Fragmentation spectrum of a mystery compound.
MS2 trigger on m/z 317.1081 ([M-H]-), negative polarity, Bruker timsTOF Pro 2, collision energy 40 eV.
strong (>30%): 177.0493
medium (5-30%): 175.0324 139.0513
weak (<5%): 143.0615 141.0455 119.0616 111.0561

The [M-H]- assignment implies a neutral mass of 317.1081 + 1.0073 = 318.1154 Da.
How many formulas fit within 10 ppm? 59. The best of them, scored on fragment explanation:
C15H18N4O2S +1.0 ppm, 100%
C10H19ClN8S +3.7 ppm, 99%
C12H16F2N4O4 +4.4 ppm, 99%
C17H19ClN2O2 +5.9 ppm, 100%
C16H19N2O3P +6.4 ppm, 100%
NOTE: C15H18N4O2S and C17H19ClN2O2 tie on coverage -> reporting C15H18N4O2S (+1.0 ppm, RDBE 9)
Reading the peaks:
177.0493 C9H9N2S-, loss of C6H8N2O2
175.0324 C9H7N2S-, loss of C6H10N2O2
139.0513 C6H7N2O2-, loss of C9H10N2S
In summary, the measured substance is Cc1nc(C)c2c(C)c(C(=O)NCC(=O)NC3CC3)sc2n1, of composition C15H18N4O2S.
